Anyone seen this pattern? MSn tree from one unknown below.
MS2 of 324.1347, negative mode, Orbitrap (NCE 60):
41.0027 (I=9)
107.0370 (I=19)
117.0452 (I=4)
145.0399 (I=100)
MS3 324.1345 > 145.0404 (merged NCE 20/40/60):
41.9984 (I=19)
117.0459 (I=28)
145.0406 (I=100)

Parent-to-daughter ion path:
C18H18N3O3- -(C10H13NO2)-> C8H5N2O-
Q: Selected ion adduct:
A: [M-H]-
Q: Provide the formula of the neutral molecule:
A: C18H19N3O3
Q: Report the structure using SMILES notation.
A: c1(NC(=O)CC2Nc3ccccc3NC2=O)ccc(OCC)cc1
